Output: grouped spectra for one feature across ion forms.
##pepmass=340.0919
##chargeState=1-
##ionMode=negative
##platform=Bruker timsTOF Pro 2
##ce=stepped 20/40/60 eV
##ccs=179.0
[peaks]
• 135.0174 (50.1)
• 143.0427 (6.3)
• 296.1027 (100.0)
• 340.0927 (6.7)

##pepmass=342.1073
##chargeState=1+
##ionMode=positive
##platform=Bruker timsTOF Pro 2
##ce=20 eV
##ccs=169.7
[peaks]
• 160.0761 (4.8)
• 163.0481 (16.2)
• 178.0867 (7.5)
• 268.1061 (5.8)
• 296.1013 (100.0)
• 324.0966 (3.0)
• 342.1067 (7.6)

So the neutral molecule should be 341.0992 from 340.0919 as [M-H]-, 341.1000 from 342.1073 as [M+H]+.
Composition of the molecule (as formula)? C15H14F3N3O3. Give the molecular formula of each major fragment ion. from the [M+H]+ precursor, 296.1013 C14H13F3N3O+, 268.1061 C13H13F3N3+, 178.0867 C10H12NO2+, 163.0481 C6H6F3N2+, 160.0761 C10H10NO+. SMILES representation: CC(C(=O)Nc1cccc(CC(=O)O)c1)n1ccc(C(F)(F)F)n1.
